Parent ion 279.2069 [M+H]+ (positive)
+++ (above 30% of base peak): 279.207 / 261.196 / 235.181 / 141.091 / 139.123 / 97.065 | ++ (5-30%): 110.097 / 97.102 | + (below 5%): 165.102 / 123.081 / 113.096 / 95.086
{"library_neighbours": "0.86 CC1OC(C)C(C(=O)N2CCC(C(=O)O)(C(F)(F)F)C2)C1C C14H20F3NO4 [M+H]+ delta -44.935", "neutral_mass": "278.1994", "formula": "C16H26N2O2", "fragments": "261.196 C16H25N2O+; 235.181 C14H23N2O+; 141.091 C8H13O2+; 139.123 C8H15N2+; 97.065 C6H9O+", "groups": "amide, nitrile", "smiles": "C(=O)(NCC1(C#N)CCCCC1)C1C(C)OC(C)C1C", "instrument": "Bruker timsTOF Pro 2", "collision_energy": "20 eV", "ccs": "169.7"}
